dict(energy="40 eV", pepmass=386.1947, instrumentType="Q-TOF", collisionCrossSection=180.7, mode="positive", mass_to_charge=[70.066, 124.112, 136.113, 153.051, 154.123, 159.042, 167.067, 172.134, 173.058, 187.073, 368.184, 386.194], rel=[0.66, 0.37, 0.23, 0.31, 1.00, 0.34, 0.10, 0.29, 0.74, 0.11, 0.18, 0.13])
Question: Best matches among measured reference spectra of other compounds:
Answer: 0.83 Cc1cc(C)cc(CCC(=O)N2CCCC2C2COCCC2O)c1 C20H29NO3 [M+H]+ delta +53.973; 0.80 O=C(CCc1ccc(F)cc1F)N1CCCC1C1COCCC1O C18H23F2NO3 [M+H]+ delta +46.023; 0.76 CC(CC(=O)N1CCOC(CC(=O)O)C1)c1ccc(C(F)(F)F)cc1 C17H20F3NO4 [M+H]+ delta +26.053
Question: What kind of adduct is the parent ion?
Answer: [M+H]+
Question: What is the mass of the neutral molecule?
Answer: 385.1865
Question: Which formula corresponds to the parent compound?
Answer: C20H26F3NO3
Question: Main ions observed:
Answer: 173.058 C9H8F3+, 154.123 C9H16NO+, 70.066 C4H8N+
Question: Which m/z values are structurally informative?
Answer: 70.066 = pyrrolinium (proline/pyrrolidine immonium)
Question: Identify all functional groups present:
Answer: amide; alcohol; benzene ring; pyrrolidine; trifluoromethyl
Question: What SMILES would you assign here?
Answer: CC(CC(=O)N1CCCC1C1COCCC1O)c1ccccc1C(F)(F)F
